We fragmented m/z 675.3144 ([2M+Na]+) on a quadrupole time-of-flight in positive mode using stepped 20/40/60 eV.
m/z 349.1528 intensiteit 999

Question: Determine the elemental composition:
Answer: C19H22N2O3
Question: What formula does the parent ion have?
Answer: C38H44N4NaO6+
